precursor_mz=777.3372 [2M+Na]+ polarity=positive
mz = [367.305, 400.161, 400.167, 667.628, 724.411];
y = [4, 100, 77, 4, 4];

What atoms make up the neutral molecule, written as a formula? C22H23N3O3
Which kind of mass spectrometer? Bruker timsTOF Pro 2
Which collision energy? 20 eV
CCS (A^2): 293.2
